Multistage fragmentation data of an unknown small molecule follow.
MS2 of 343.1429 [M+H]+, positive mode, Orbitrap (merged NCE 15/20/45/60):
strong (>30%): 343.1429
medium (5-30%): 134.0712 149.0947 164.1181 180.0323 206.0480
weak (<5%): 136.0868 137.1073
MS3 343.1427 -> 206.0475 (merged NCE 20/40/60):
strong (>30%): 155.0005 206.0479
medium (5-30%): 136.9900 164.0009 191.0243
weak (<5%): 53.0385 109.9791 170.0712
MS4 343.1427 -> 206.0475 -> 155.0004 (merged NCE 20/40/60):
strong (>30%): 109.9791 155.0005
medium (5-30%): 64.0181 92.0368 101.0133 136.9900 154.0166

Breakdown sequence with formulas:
C17H20ClN6+ -(C7H11N3)-> C10H9ClN3+
Formula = C17H19ClN6
Smiles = C1CN(c2ncc(C#N)cc2Cl)CCN1c1ncnc(C)c1CC
